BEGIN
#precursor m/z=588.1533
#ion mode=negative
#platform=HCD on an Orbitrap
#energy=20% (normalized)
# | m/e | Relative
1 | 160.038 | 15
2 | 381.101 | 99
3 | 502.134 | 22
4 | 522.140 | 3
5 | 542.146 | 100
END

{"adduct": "[M+HCOO]-", "candidate_formulas": "C26H24F3N5O3S (-0.2 ppm), C23H31ClFN5O3S2 (+1.9 ppm), C29H18FN9O2 (-3.0 ppm), C22H26ClF3N7O2P (+4.6 ppm), C12H28ClF6N9O4S (-4.9 ppm); 266 CHNOPSFCl formulas within 5 ppm", "formula": "C26H24F3N5O3S", "precursor_ion": "C27H25F3N5O5S-", "fragments": "542.146 C26H23F3N5O3S-; 160.038 C7H5F3N-", "neutral_losses": "CH2O2 (formic acid from the adduct) to 542.146", "groups": "sulfonamide, urea, benzene ring, pyrazole, trifluoromethyl", "smiles": "NS(=O)(=O)c1ccc(-n2nc(CCCNC(=O)Nc3ccc(C(F)(F)F)cc3)cc2-c2ccccc2)cc1", "name": "PTUPB"}
